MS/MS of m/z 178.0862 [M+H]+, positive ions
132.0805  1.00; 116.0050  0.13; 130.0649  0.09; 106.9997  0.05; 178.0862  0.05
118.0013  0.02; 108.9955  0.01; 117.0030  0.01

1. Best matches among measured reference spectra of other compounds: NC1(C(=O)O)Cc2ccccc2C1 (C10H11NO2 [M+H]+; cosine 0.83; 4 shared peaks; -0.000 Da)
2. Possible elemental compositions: C10H11NO2 (-0.3 ppm), C5H12ClN5 (+4.5 ppm)
3. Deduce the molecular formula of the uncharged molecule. C10H11NO2
4. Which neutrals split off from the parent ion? CH2O2 (formic acid (or H2O + CO)) to 132.0805
5. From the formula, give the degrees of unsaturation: 6
6. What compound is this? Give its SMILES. O=C(O)C1Cc2ccccc2CN1
7. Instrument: Orbitrap ID-X
8. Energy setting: NCE 30
